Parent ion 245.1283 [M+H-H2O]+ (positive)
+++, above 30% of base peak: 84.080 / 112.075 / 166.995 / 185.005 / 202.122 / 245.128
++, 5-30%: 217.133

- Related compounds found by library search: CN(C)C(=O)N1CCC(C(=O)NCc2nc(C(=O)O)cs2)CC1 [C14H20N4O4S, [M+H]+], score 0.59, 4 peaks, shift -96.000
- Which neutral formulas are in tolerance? C14H18N2O3 (-0.6 ppm), C7H18N8OS (-3.2 ppm), C8H19N6O2P (+3.3 ppm), C9H18F4N2O2 (+4.4 ppm); 7 CHNOPSFCl formulas within 5 ppm
- Top-ranked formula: C14H18N2O3
- Note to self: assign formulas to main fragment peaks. 217.133 C13H17N2O+; 202.122 C13H16NO+; 112.075 C6H10NO+; 84.080 C5H10N+
- Can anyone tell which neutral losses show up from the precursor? CO (carbon monoxide) to 217.133; CHNO (isocyanic acid) to 202.122
- Compound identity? 1-[(3-methylphenyl)carbamoyl]piperidine-3-carboxylic acid
- What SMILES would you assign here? Cc1cccc(NC(=O)N2CCCC(C(=O)O)C2)c1
- MS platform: Orbitrap ID-X
- Energy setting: 20% (normalized)
